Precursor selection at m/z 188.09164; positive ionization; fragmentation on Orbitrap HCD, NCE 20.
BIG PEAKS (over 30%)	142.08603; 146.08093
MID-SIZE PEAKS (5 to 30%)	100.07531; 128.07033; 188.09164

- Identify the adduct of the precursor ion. [M+H]+
- Formulas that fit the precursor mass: C8H13NO4 (-0.5 ppm)
- What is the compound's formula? C8H13NO4
- Ion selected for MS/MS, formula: C8H14NO4+
- MS2 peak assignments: 146.08093 C6H12NO3+; 142.08603 C7H12NO2+; 128.07033 C6H10NO2+; 100.07531 C5H10NO+
- Which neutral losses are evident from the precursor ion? C2H2O (ketene) to 146.08093, CH2O2 (formic acid (or H2O + CO)) to 142.08603
- What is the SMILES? CC(=O)N1CCCC(O)(C(=O)O)C1
- Name: 1-acetyl-3-hydroxypiperidine-3-carboxylic acid
